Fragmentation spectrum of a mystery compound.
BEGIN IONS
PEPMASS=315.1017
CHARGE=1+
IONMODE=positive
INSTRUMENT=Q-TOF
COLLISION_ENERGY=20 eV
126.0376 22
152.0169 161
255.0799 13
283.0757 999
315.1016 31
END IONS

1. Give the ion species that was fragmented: [M+H]+
2. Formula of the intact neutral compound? C13H18N2O5S
3. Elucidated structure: COC(C)c1nc(C)c(C(=O)N2CCOC(C(=O)O)C2)s1
